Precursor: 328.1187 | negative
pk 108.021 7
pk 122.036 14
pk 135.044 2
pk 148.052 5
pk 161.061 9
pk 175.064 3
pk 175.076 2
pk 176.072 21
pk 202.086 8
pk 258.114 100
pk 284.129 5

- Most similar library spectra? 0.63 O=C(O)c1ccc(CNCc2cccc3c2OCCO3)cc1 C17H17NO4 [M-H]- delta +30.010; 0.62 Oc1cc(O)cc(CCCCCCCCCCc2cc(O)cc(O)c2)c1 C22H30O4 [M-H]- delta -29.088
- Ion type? [M-H]-
- What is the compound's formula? C18H19NO5
- PRECURSOR_FORMULA: C18H18NO5-
- Which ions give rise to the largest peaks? 258.114 C15H16NO3-; 176.072 C10H10NO2-; 122.036 C7H6O2-
- Substructures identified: carboxylic acid, tertiary amine, benzene ring, pyrrolidine, furan
- Propose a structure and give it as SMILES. O=C(O)c1occc1CN1CCCC1c1cccc2c1OCCO2
- Instrument: Bruker timsTOF Pro 2
- Collision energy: 40 eV
- CCS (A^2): 203.3
